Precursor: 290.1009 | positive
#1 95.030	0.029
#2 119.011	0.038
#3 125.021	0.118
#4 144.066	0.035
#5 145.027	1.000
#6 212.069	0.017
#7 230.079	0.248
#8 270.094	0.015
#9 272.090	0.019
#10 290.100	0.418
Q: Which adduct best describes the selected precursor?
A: [M+H]+
Q: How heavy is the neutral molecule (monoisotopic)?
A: 289.0926
Q: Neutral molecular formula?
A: C13H14F3NO3
Q: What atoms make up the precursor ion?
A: C13H15F3NO3+
Q: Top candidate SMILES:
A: COC(=O)C1CC(O)CN1Cc1cc(F)c(F)c(F)c1
Q: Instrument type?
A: Bruker timsTOF Pro 2
Q: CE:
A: 20/40/60 eV combined
Q: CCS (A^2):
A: 158.9
